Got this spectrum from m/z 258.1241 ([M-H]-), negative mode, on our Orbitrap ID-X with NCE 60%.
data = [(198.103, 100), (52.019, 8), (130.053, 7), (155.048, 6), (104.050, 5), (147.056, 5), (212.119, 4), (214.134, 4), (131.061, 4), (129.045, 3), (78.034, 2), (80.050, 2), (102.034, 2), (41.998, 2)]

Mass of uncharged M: 259.1321. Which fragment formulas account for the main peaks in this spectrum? 198.103 C12H12N3-; 155.048 C9H5N3-; 130.053 C8H6N2-. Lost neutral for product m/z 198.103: C2H4O2. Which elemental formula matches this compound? C14H17N3O2. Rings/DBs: 8. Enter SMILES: CC(C)(C)c1cc(C(=O)O)nn1Cc1cccnc1.
